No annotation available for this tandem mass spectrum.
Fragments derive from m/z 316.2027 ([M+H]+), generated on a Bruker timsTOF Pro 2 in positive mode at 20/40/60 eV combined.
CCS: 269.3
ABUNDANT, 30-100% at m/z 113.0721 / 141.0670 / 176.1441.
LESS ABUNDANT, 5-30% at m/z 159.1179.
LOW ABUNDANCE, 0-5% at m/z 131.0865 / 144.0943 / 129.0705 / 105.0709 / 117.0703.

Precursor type [M+H]+; M(neutral) = 316.2027 - 1.0073 = 315.1954 Da.
The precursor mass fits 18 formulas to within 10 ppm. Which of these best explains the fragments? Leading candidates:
C15H26FN3O3 -1.3 ppm, 88%
C18H25N3O2 +2.4 ppm, 100%
C13H26ClN7 +5.1 ppm, 48%
C11H22FN9O +7.3 ppm, 67%
C15H29N3O2S -8.3 ppm, 86%
Fragments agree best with C18H25N3O2, which has 8 rings plus double bonds and a +2.4 ppm error.
Explaining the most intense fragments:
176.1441 C12H18N+, loss of C6H8N2O2
159.1179 C12H15+, loss of C6H11N3O2
141.0670 C6H9N2O2+, loss of C12H17N
131.0865 C10H11+, loss of C8H15N3O2
113.0721 C5H9N2O+, loss of C13H17NO
Substructure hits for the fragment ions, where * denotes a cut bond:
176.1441 *N1Cc2cc(C)ccc2CC1(C)C
159.1179 *Cc1cc(C)ccc1CC(*)(C)C
141.0670 *C(=O)CN1CCCNC1=O
113.0721 *CN1CCCNC1=O
Spectrum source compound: Cc1ccc2c(c1)CN(C(=O)CN1CCCNC1=O)C(C)(C)C2, C18H25N3O2.
